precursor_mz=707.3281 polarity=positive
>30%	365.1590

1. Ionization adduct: [2M+Na]+
2. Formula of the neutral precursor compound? C18H22N4O3
3. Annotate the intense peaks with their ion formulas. 365.1590 C18H22N4NaO3+
4. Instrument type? Bruker timsTOF Pro 2
5. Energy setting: 20 eV
6. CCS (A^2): 261.9
